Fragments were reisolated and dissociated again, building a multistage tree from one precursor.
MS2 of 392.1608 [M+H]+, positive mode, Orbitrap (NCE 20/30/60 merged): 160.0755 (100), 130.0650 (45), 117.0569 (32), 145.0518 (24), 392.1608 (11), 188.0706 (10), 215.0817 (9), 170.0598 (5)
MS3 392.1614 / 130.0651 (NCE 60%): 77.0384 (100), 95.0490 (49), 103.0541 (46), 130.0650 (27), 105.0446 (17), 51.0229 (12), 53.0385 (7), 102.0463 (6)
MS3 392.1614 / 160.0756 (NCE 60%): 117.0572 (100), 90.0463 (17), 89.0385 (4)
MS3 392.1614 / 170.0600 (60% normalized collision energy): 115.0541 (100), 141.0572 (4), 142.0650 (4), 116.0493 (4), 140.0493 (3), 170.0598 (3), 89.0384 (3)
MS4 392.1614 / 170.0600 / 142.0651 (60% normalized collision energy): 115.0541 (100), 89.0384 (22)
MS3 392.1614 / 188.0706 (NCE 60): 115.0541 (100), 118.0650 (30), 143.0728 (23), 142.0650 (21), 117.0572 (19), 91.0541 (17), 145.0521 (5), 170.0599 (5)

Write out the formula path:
C22H22N3O4+, minus C13H14N2O4 gives C9H8N+
C22H22N3O4+, minus C12H12N2O3 gives C10H10NO+
C22H22N3O4+, minus C11H14N2O3 gives C11H8NO+, minus CO gives C10H8N+
C22H22N3O4+, minus C11H12N2O2 gives C11H10NO2+
Question: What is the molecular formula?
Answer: C22H21N3O4
Question: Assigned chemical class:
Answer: Organic acids and derivatives / Carboxylic acids and derivatives
Question: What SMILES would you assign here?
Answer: COc1ccc2c(ccn2CC(=O)NC(Cc2c[nH]c3ccccc23)C(=O)O)c1
